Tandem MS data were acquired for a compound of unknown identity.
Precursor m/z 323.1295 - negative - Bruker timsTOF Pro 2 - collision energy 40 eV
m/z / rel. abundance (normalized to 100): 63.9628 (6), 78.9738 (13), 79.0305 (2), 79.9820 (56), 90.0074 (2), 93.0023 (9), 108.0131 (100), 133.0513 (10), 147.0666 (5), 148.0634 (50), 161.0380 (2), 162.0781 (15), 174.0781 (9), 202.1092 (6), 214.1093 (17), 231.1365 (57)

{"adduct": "[M-H]-", "formula": "C13H20N6O2S", "groups": "sulfonamide, piperidine, pyrazole, pyrimidine", "smiles": "CCS(=O)(=O)NC1CCCN(c2ncnc3c2cnn3C)C1", "name": "N-(1-{1-methyl-1H-pyrazolo[3,4-d]pyrimidin-4-yl}piperidin-3-yl)ethane-1-sulfonamide"}
